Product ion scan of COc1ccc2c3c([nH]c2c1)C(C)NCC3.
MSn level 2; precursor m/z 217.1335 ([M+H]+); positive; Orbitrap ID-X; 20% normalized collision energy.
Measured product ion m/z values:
S, 30-100%: 188.107 [C12H14NO+], 200.107 [C13H14NO+]. M, 5-30%: 174.091 [C11H12NO+]. W, 0-5%: 217.133 [C13H17N2O+].
